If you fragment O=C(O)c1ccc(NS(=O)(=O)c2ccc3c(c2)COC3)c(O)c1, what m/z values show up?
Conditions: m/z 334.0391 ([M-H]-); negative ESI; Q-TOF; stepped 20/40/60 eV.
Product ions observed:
big peaks, 30-100%: 334.040 [C15H12NO6S-]; 183.012 [C8H7O3S-]; 150.019 [C7H4NO3-]; 106.030 [C6H4NO-]; 119.050 [C8H7O-]
small peaks, 0-5%: 135.045
